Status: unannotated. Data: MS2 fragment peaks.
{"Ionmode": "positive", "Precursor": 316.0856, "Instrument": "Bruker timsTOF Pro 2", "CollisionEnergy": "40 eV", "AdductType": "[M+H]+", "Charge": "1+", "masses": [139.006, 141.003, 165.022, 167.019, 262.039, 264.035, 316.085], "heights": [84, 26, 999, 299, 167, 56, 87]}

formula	C16H14ClN3O2
rdbe	11
name	2-({6-chloroimidazo[1,2-a]pyridin-2-yl}methyl)-2,3,3a,4,7,7a-hexahydro-1H-isoindole-1,3-dione
smiles	O=C1C2CC=CCC2C(=O)N1Cc1cn2cc(Cl)ccc2n1
